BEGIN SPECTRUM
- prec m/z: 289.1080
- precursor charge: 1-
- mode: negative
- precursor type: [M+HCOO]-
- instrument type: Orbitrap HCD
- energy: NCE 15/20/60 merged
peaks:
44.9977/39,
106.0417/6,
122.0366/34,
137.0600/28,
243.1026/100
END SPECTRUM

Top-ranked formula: C15H16O3
Give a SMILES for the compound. COc1cc(O)cc(CCc2ccccc2O)c1
Q: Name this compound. Batatasin IV
The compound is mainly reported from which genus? Dioscorea
